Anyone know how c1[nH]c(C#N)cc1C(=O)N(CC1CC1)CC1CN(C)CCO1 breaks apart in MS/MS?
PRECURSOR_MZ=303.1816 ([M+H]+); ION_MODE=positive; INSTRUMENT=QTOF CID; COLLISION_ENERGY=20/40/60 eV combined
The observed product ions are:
303.182 100
119.025 52
114.092 43
249.135 37
185.166 16
131.118 12
112.076 9
100.076 8
91.030 8
168.139 8
86.097 6
204.114 6
84.081 5
